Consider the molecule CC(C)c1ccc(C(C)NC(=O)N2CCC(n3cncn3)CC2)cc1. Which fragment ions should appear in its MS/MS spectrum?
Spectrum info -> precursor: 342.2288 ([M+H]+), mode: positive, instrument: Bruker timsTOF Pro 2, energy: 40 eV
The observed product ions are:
{[147.1172, 100] | [105.0701, 23] | [84.0810, 16] | [179.0931, 15] | [119.0860, 13] | [91.0543, 12] | [127.0866, 6] | [110.0602, 4] | [132.0933, 4] | [70.0402, 4] | [117.0701, 2]}
Ion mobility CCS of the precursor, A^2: 177.4
